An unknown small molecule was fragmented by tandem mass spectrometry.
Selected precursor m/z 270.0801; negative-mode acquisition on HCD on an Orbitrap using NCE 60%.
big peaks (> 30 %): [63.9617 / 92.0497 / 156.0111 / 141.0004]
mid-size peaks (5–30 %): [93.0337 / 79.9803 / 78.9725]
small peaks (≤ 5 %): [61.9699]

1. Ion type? [M-H]-
2. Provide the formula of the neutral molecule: C12H17NO4S
3. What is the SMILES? c1cccc(S(=O)(=O)NC(CC(C)C)C(=O)O)c1
